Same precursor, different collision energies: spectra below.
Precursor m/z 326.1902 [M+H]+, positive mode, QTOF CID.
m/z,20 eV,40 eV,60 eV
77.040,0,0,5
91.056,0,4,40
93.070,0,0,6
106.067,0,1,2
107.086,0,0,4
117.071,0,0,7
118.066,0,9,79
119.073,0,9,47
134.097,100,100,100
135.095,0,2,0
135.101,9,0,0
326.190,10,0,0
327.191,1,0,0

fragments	134.097 C9H12N+, 119.073 C8H9N+, 118.066 C8H8N+, 91.056 C7H7+
formula	C16H27N3O2S
smiles	CN(C)c1ccccc1CN1CCC(N(C)S(C)(=O)=O)CC1
name	N-(1-{[2-(dimethylamino)phenyl]methyl}piperidin-4-yl)-N-methylmethanesulfonamide
